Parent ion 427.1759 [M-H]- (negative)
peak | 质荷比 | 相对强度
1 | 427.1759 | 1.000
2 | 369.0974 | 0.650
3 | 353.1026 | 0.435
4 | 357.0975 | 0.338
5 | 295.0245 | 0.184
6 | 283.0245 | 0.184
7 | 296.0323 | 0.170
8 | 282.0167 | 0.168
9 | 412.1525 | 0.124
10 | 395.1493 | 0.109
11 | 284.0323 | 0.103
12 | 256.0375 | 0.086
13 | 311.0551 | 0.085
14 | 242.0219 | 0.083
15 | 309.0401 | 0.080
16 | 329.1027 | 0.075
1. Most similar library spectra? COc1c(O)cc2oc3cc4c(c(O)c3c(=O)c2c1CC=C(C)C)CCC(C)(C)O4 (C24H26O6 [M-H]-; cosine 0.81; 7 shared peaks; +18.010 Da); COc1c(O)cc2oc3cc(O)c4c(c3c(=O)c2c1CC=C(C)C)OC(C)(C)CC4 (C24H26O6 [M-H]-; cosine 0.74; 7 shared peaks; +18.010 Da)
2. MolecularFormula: C24H28O7
3. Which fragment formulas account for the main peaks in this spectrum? 412.1525 C23H24O7-; 395.1493 C23H23O6-; 357.0975 C19H17O7-; 353.1026 C20H17O6-; 283.0245 C15H7O6-
4. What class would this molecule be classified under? Organoheterocyclic compounds > Benzopyrans
5. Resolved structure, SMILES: c12c(O)c(CCC(C)(C)O)c(O)cc1oc1cc(O)c(OC)c(CC=C(C)C)c1c2=O
6. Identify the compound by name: Cratoxylone
7. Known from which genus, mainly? Garcinia
8. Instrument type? Orbitrap ID-X, MSn scans merged into one pseudo-MS2
9. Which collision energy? NCE 20/40/45/60 merged
